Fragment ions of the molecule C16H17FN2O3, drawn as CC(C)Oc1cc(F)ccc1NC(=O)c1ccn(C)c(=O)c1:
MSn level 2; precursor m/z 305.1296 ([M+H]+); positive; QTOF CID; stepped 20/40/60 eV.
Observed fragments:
s, >30%:
109.0528 [C6H7NO+] 136.0397 [C7H6NO2+] 263.0833 [C13H12FN2O3+] 305.1303 [C16H18FN2O3+]
m, 5-30%:
80.0503 108.0450 [C6H6NO+] 126.0556 233.0729 [C12H10FN2O2+] 234.0803 [C12H11FN2O2+] 245.0727 [C13H10FN2O2+]
w, <5%:
78.0346 176.0514 [C10H7FNO+] 202.0541 [C11H7FN2O+] 206.0254 217.0779 [C12H10FN2O+] 262.0749 [C13H11FN2O3+]
Collision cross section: 176.8
